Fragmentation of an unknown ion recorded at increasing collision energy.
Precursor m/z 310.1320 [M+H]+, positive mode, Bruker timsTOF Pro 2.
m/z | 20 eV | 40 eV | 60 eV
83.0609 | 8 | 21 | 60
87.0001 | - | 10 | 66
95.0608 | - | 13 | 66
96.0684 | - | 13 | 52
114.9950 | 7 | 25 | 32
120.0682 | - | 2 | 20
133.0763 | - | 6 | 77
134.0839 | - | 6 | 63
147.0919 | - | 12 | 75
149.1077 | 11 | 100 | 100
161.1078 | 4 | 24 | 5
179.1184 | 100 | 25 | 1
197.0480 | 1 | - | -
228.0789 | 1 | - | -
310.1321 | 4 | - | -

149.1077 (C9H13N2+) becomes the base peak at high energy, while 179.1184 (C10H15N2O+) holds that role at low energy.
Fragment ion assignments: 179.1184 C10H15N2O+; 161.1078 C10H13N2+; 149.1077 C9H13N2+; 147.0919 C9H11N2+; 134.0839 C8H10N2+; 133.0763 C8H9N2+; 120.0682 C7H8N2+; 114.9950 C5H4ClO+. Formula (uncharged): C15H20ClN3O2. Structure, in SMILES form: o1c(Cl)ccc1CNC(c1nccn1C)C1CCOCC1.
